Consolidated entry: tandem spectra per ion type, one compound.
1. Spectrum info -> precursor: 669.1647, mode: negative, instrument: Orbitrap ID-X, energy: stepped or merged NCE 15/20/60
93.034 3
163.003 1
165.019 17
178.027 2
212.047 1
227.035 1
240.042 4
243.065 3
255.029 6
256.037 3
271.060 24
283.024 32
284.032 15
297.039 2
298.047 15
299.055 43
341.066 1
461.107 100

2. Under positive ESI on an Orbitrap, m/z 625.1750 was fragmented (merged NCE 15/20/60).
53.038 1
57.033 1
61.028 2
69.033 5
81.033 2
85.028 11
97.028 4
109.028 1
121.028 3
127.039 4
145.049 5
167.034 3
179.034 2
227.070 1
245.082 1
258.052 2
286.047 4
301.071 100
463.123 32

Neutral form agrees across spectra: 624.1665 from 669.1647 as [M+HCOO]-, 624.1677 from 625.1750 as [M+H]+.
Molecular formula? C28H32O16
Peak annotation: from the [M+HCOO]- precursor, 461.107 C22H21O11-; 299.055 C16H11O6-; 298.047 C16H10O6-; 271.060 C15H11O5-; 93.034 C6H5O-
NP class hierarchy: Shikimates and Phenylpropanoids; Flavonoids
Resolved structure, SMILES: COc1cc(O)c2c(=O)c(OC3OC(CO)C(O)C(O)C3O)c(-c3ccc(OC4OC(CO)C(O)C(O)C4O)cc3)oc2c1
Annotated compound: Complanatuside
Characteristic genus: Astragalus
